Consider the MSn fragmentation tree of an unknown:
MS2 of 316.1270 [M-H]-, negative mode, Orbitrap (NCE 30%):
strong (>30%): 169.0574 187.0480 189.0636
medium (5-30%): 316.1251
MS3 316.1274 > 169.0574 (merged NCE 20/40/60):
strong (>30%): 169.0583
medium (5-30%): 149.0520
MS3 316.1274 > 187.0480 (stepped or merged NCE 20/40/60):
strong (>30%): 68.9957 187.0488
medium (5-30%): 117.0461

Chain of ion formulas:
C14H17F3N3O2- -(C6H10FNO2)-> C8H7F2N2-
C14H17F3N3O2- -(C6H11NO2)-> C8H6F3N2-
Formula	C14H18F3N3O2
Smiles	n1c(C(F)(F)F)cc(C2CC2)n1CC(=O)NCC1CCCO1
Name	2-[5-cyclopropyl-3-(trifluoromethyl)-1H-pyrazol-1-yl]-N-(tetrahydro-2-furanylmethyl)acetamide
